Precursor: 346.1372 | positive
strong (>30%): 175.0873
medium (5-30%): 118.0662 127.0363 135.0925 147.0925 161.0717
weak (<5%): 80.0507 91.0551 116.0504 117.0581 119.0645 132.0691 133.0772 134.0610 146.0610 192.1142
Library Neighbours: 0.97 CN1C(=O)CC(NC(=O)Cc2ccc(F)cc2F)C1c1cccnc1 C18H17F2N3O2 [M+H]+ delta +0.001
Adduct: [M+H]+
Neutral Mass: 345.1289
Candidate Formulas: C13H20F5N3S (+0.3 ppm), C11H24ClN3O7 (-1.0 ppm), C18H17F2N3O2 (+3.0 ppm), C24H15N3 (+9.6 ppm); 66 CHNOPSFCl formulas within 10 ppm
Formula: C18H17F2N3O2
Fragments: 127.0363 C7H5F2+
Smiles: CN1C(=O)CC(NC(=O)Cc2cc(F)ccc2F)C1c1cccnc1
Instrument: Bruker timsTOF Pro 2
Collision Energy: 40 eV
Ccs: 183.3
